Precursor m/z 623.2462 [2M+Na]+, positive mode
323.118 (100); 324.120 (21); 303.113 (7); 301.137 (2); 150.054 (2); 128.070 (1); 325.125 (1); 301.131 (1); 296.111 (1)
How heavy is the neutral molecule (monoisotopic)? 300.1285
Anyone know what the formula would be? C14H18F2N2O3
Which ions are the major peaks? 323.118 C14H18F2N2NaO3+
Structure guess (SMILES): O=C(NCc1ccccc1OC(F)F)N1CCC(O)CC1
MS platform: Bruker timsTOF Pro 2
Which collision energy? 20/40/60 eV combined
Collision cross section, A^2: 235.9
